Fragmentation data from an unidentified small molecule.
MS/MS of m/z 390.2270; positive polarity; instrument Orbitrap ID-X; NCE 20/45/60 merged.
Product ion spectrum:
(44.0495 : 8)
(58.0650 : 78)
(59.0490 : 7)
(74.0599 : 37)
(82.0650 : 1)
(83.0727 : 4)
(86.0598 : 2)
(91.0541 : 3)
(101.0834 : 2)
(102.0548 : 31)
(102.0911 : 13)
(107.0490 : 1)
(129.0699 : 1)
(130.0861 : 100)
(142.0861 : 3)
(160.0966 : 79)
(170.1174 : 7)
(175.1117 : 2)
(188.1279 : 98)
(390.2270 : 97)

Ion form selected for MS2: [M]+
Formula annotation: C22H32NO5+
What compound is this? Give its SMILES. CCOC(=O)C[N+]1(C)CCC(OC(=O)C(O)(c2ccccc2)C2CCCC2)C1
Chemical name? Sofpironium
